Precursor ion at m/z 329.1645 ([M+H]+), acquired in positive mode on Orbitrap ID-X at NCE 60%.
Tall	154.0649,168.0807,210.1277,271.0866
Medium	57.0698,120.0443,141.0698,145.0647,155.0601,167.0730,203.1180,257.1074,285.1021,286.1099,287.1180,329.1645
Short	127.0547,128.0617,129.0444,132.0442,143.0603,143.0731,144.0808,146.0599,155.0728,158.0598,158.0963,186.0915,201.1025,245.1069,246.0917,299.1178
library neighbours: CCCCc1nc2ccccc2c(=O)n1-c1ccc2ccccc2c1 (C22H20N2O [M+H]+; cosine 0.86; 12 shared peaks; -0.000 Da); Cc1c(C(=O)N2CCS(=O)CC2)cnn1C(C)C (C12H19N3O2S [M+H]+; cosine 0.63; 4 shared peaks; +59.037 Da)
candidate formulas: C14H24N4O3S (+1.0 ppm), C22H20N2O (-1.0 ppm), C13H26ClFN2O4 (+2.2 ppm), C19H21FN2O2 (-4.5 ppm); 21 CHNOPSFCl formulas within 5 ppm
formula: C22H20N2O
precursor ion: C22H21N2O+
fragments: 287.1180 C19H15N2O+, 286.1099 C19H14N2O+, 285.1021 C19H13N2O+, 271.0866 C18H11N2O+, 257.1074 C18H13N2+, 203.1180 C12H15N2O+, 155.0601 C10H7N2+, 57.0698 C4H9+
diagnostic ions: 57.0698 = butyl cation
rdbe: 14
smiles: CC(C)Cc1nc2ccccc2c(=O)n1-c1cccc2ccccc12
name: 2-isobutyl-3-(1-naphthyl)quinazolin-4(3H)-one
